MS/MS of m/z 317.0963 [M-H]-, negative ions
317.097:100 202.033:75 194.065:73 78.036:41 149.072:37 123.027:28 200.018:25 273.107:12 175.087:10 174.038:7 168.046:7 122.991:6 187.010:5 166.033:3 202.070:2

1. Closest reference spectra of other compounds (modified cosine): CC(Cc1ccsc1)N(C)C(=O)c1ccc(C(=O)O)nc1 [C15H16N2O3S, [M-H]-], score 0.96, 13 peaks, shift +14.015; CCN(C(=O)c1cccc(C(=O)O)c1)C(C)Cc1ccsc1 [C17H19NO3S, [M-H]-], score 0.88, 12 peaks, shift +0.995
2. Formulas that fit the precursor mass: C16H18N2O3S (-0.7 ppm), C13H22ClF3OS (+1.2 ppm), C24H14O (-2.8 ppm), C8H19FN4O6S (+8.3 ppm); 65 CHNOPSFCl formulas within 10 ppm
3. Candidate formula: C16H18N2O3S
4. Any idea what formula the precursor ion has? C16H17N2O3S-
5. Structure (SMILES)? CCN(C(=O)c1cncc(C(=O)O)c1)C(C)Cc1ccsc1
6. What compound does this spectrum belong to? 5-{ethyl[1-(thiophen-3-yl)propan-2-yl]carbamoyl}pyridine-3-carboxylic acid
7. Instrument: Bruker timsTOF Pro 2
8. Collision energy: 20/40/60 eV combined
9. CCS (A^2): 176.8
